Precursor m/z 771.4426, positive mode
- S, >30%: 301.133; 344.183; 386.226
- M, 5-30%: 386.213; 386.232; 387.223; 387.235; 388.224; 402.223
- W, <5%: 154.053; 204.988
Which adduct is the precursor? [2M+H]+
Neutral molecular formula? C22H28FN3O2
Annotated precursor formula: C44H57F2N6O4+
Index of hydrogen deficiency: 10
Which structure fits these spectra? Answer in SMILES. COc1cccc(C(=O)Nc2cc(C)cc(N3CCN(C(C)C)CC3)c2)c1F
Instrument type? Bruker timsTOF Pro 2
CE: 60 eV
Collision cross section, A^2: 274.4
